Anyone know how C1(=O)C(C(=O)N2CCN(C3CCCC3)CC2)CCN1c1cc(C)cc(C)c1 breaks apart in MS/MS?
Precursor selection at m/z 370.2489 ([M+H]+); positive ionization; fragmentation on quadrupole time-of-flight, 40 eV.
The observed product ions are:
370.2508	21.9
302.1871	29.1
285.1604	19.3
284.1766	11.3
259.1447	100.0
216.1033	73.8
215.1185	18.1
188.1078	42.0
160.1127	3.8
155.1548	41.3
153.1394	2.0
146.0603	7.0
138.0914	7.5
112.1127	7.9
112.0762	7.1
87.0921	42.9
84.0815	2.5
